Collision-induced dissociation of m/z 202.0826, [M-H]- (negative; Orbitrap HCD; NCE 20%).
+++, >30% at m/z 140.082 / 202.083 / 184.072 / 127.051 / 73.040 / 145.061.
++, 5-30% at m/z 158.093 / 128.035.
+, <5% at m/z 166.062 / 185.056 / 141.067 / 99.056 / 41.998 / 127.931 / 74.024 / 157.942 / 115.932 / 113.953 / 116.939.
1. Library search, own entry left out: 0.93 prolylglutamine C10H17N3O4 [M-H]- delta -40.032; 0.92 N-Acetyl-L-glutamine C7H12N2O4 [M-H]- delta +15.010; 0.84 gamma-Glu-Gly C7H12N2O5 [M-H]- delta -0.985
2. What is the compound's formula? C7H13N3O4
3. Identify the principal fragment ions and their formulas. 184.072 C7H10N3O3-, 166.062 C7H8N3O2-, 158.093 C6H12N3O2-, 145.061 C5H9N2O3-, 140.082 C6H10N3O-, 128.035 C5H6NO3-, 127.051 C5H7N2O2-, 73.040 C2H5N2O-
4. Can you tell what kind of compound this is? Organic acids and derivatives > Carboxylic acids and derivatives > Amino acids, peptides, and analogues
5. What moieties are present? carboxylic acid, amide, primary amine
6. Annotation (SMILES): C(N)C(=O)NC(CCC(N)=O)C(=O)O
7. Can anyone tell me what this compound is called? Glycyl-l-glutamine
